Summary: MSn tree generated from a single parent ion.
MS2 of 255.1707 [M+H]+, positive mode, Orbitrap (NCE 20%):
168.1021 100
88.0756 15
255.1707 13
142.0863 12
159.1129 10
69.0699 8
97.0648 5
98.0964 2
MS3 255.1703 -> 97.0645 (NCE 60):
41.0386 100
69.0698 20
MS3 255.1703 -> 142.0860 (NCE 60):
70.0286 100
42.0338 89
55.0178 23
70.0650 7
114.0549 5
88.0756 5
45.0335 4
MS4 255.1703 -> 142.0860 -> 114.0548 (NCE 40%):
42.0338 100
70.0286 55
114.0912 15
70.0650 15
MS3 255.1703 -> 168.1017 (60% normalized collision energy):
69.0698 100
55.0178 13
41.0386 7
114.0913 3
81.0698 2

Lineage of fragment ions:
C13H23N2O3+ -(C7H14N2O2)-> C6H9O+
C13H23N2O3+ -(C6H11NO)-> C7H12NO2+ -(C2H4)-> C5H8NO2+
C13H23N2O3+ -(C4H9NO)-> C9H14NO2+
Elemental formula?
C13H22N2O3
Putative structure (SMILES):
O=C(NCCC(=O)N1CCOCC1)C1CCCC1
